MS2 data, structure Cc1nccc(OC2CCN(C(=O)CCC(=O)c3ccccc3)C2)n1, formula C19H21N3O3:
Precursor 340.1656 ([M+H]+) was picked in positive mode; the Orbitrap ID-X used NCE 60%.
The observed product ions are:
tall [>30%] | 70.0649 [C4H8N+],105.0333 [C7H5O+],133.0647 [C9H9O+],161.0596 [C10H9O2+]
medium [5-30%] | 70.0285 [C3H4NO+],105.0696 [C8H9+],111.0551 [C5H7N2O+],115.0541 [C9H7+],117.0697 [C9H9+]
short [<5%] | 95.0489 [C6H7O+],103.0540 [C8H7+]
